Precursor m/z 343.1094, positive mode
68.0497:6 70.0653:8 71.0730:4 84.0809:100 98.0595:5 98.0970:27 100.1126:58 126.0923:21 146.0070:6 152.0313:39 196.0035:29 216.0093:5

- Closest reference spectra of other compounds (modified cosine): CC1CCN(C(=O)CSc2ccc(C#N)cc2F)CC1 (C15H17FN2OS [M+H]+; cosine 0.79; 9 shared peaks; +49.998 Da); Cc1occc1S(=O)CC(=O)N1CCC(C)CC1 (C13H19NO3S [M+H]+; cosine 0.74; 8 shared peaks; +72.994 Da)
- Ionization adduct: [M+H]+
- Formulas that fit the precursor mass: C16H17F3N2OS (+2.2 ppm), C10H19FN4O6S (+3.5 ppm), C11H20FN2O7P (+8.5 ppm); 90 CHNOPSFCl formulas within 10 ppm
- Formula: C16H17F3N2OS
- Which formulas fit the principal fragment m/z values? 216.0093 C9H5F3NS+, 126.0923 C7H12NO+, 100.1126 C6H14N+, 98.0970 C6H12N+, 98.0595 C5H8NO+, 84.0809 C5H10N+, 70.0653 C4H8N+, 68.0497 C4H6N+
- 2D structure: CC1CCN(C(=O)CSc2ccc(C#N)c(C(F)(F)F)c2)CC1
- Which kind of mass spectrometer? Bruker timsTOF Pro 2
- Which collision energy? 60 eV
- Collision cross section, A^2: 175.5
